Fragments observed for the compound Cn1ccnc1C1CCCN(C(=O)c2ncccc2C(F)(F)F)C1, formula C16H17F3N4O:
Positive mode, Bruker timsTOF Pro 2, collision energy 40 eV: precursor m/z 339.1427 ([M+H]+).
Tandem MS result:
**S, above 30% of base peak** 137.108	146.022	149.108	174.016	192.113	339.143
**M, 5-30%** 95.061	109.077	121.076	133.076	134.084	135.092	136.099	164.119	217.078	270.085	279.124	310.117
**W, below 5%** 83.061	197.071
